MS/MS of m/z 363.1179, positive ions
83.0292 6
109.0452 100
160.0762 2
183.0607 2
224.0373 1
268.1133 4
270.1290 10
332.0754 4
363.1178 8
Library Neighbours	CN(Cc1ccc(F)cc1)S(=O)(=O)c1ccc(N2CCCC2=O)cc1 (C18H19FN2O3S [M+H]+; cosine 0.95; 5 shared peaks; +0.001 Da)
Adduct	[M+H]+
Neutral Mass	362.1100
Candidate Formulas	C13H22F3O6P (0.0 ppm), C18H19FN2O3S (+1.6 ppm), C11H27N2O5PS2 (+2.0 ppm), C20H17F3O3 (-6.5 ppm), C13H23ClF3N2O2P (-8.7 ppm); 119 CHNOPSFCl formulas within 10 ppm
Formula	C18H19FN2O3S
Neutral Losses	CH5N (methylamine) to 332.0754
Smiles	c1cc(S(=O)(=O)N(C)Cc2ccccc2F)ccc1N1CCCC1=O
Instrument	Bruker timsTOF Pro 2
Collision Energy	20/40/60 eV combined
Ccs	182.1
